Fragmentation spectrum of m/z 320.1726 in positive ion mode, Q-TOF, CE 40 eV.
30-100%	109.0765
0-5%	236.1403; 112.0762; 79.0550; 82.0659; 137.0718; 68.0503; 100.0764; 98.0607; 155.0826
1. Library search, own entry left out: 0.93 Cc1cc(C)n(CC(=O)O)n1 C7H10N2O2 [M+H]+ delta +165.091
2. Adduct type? [M+H]+
3. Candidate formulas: C15H21N5O3 (+2.8 ppm), C12H25ClF3N3O (+4.7 ppm), C9H22N9O2P (+6.0 ppm); 21 CHNOPSFCl formulas within 10 ppm
4. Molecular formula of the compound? C15H21N5O3
5. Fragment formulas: 236.1403 C12H18N3O2+; 112.0762 C6H10NO+; 109.0765 C6H9N2+
6. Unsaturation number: 8
7. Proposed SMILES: c1(C2C(C)OCCN2C(=O)Cn2nc(C)cc2C)nc(C)no1
